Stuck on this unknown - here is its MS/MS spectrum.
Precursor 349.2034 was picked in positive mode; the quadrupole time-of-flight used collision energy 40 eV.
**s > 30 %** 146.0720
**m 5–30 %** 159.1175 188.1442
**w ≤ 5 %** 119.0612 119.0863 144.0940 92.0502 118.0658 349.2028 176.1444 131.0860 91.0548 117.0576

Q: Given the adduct [M+H]+, what is the neutral mass? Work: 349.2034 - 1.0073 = 348.1961 Da.
Mass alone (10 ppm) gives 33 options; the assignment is C21H24N4O, error +3.2 ppm, RDBE 12.
Reading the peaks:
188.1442 C13H18N+, loss of C8H7N3O
159.1175 C12H15+, loss of C9H10N4O
146.0720 C8H8N3+, loss of C13H17NO
144.0940 C11H12+, loss of C10H13N4O
119.0863 C9H11+, loss of C12H14N4O
Matched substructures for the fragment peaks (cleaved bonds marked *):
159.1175 *CCC(C*)c1cc(C)cc(C)c1
146.0720 *Cn1ncc2cc(C)cnc21
119.0863 *C(*)c1cc(C)cc(C)c1
Output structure Cc1cc(C)cc(C2CCN(C(=O)Cn3ncc4cc(C)cnc43)C2)c1, formula C21H24N4O.
Stereoisomers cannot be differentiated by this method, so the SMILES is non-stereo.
